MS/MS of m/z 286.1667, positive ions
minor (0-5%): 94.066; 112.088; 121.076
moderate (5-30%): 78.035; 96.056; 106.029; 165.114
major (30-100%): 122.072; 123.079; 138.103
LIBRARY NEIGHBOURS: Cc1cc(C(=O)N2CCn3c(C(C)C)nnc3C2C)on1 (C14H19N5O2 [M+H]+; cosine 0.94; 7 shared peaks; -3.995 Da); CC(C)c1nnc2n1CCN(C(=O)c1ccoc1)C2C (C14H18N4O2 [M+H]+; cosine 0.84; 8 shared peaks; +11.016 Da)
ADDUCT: [M+H]+
NEUTRAL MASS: 285.1590
CANDIDATE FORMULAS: C15H19N5O (+1.6 ppm), C11H24FNO6 (+2.3 ppm), C12H20FN5O2 (-2.4 ppm), C9H24ClN5O3 (+9.3 ppm), C8H24N5O4P (+9.9 ppm); 15 CHNOPSFCl formulas within 10 ppm
FORMULA: C15H19N5O
SMILES: n1nc2n(c1C(C)C)CCN(C(=O)c1ccncc1)C2C
INSTRUMENT: Bruker timsTOF Pro 2
COLLISION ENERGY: 60 eV
CCS: 171.7
